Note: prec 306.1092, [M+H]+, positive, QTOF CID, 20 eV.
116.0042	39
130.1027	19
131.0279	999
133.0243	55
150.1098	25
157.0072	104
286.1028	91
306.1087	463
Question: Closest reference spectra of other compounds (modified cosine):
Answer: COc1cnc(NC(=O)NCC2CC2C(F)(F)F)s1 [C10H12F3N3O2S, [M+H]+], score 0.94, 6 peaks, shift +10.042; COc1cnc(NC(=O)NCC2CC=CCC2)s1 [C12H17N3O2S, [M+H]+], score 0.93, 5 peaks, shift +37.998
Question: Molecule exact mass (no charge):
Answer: 305.1010
Question: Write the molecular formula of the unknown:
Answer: C12H17F2N3O2S
Question: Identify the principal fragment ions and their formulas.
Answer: 286.1028 C12H17FN3O2S+; 157.0072 C5H5N2O2S+; 131.0279 C4H7N2OS+
Question: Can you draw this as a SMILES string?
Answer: COc1cnc(NC(=O)NCCC2CCC(F)(F)C2)s1
